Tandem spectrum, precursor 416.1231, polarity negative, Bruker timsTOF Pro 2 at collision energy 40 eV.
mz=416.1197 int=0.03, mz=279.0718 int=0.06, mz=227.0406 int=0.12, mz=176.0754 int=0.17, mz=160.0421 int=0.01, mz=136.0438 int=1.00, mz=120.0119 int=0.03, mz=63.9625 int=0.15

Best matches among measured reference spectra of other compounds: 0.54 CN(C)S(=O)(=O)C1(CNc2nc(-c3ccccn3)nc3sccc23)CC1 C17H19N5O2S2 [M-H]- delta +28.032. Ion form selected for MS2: [M-H]-. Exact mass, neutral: 417.1293. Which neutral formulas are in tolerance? C21H18F3N3O3 (+0.8 ppm), C19H23N5O2S2 (+2.5 ppm), C15H23ClF3N3O5 (+6.1 ppm), C16H25ClN5O4P (-6.9 ppm); 179 CHNOPSFCl formulas within 10 ppm. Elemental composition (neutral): C19H23N5O2S2. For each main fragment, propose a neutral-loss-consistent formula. 176.0754 C7H14NO2S-; 136.0438 C4H10NO2S-; 63.9625 O2S-. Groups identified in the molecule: sulfonamide, pyridine, thiophene, pyrimidine. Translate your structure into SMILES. CC(C)(C)NS(=O)(=O)C1(CNc2nc(-c3ccccn3)nc3sccc23)CC1.
